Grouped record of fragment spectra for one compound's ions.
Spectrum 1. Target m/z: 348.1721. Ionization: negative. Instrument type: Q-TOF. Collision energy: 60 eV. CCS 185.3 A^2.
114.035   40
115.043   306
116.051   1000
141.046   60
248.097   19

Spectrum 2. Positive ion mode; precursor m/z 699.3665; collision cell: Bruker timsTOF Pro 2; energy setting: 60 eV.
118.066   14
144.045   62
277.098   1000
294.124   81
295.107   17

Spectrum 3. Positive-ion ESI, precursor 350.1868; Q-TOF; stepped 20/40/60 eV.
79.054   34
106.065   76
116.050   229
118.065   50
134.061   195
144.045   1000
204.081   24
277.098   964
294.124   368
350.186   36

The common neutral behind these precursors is 349.1794 from 348.1721 as [M-H]-; 349.1796 from 699.3665 as [2M+H]+; 349.1795 from 350.1868 as [M+H]+.
FORMULA	C21H23N3O2
FRAGMENTS	from the [2M+H]+ precursor, 294.124 C17H16N3O2+, 277.098 C17H13N2O2+, 144.045 C9H6NO+
SMILES	CC(C)(C)NC(=O)c1cccc(CNC(=O)c2ccc3[nH]ccc3c2)c1
